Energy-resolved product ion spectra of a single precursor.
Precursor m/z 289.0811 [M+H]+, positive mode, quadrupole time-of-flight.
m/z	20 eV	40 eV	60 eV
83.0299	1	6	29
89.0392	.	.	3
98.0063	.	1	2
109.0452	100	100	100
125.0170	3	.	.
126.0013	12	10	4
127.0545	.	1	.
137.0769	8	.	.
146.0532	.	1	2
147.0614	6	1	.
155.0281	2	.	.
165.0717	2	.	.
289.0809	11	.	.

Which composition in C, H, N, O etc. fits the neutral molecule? C15H13FN2OS
What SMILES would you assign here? C(c1ccc(F)cc1)N(CC#C)C(=O)c1csc(C)n1
